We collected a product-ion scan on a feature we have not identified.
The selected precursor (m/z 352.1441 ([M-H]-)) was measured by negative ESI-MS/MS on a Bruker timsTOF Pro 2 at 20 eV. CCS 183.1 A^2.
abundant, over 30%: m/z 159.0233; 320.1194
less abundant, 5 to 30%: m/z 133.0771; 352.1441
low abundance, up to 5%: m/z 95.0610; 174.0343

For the [M-H]- case the neutral comes to 352.1441 + 1.0073 = 353.1514 Da.
Got 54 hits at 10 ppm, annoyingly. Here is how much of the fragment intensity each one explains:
C12H21F2N5O5 +0.9 ppm, 100%
C15H23N5O3S -2.2 ppm, 100%
C13H17F2N9O -2.9 ppm, 100%
C23H19N3O -4.1 ppm, 100%
Coverage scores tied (C15H23N5O3S, C23H19N3O); formula set to C15H23N5O3S (-2.2 ppm, RDBE 7).
Fragments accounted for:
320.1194 C14H18N5O2S-, loss of methanol (CH4O)
159.0233 C5H7N2O2S-, loss of C10H15N3O
133.0771 C8H9N2-, loss of C7H13N3O3S
95.0610 C5H7N2-, loss of C10H15N3O3S
The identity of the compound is COC1CC(c2nc(C)c(C)[nH]2)N(S(=O)(=O)c2c(C)cnn2C)C1, formula C15H23N5O3S.
